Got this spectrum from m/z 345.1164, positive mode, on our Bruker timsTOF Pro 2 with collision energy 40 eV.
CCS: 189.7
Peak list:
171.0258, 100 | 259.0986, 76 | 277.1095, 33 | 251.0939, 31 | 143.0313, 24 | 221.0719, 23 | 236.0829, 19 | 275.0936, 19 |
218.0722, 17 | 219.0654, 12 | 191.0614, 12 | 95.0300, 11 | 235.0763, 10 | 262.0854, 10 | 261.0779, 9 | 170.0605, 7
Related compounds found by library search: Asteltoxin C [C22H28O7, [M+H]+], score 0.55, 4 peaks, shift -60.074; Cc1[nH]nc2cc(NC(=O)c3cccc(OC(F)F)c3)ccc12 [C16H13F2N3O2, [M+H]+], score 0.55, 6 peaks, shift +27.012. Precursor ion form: [M+H]+. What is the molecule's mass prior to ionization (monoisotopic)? 344.1085. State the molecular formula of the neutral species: C17H14F2N4O2. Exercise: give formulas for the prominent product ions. 171.0258 C8H5F2O2+, 143.0313 C7H5F2O+. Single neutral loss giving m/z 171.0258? C9H10N4. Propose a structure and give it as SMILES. Cn1cnc(-c2cccc(NC(=O)c3cccc(OC(F)F)c3)c2)n1.
